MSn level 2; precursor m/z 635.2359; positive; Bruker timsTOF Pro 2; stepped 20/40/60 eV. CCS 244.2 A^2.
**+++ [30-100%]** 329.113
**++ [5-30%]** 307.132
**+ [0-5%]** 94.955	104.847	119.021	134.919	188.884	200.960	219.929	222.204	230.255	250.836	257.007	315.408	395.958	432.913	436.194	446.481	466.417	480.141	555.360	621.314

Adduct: [2M+Na]+. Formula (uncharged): C15H19ClN4O. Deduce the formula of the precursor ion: C30H38Cl2N8NaO2+. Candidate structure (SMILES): CN(C)CCN(Cc1ccc(Cl)cc1)C(=O)c1cc[nH]n1.
